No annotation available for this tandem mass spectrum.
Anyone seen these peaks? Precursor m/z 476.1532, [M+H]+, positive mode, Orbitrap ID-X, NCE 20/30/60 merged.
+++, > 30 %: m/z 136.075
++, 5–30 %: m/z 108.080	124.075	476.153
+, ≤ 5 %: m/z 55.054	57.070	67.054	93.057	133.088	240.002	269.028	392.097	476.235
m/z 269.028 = C11H14BrN2O+
Molecular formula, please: C23H30BrN3O3
Ring/double-bond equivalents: 10
Translate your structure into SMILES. CCN(c1cc(Br)cc(C(=O)NCc2c(C)cc(C)[nH]c2=O)c1C)C1CCOCC1
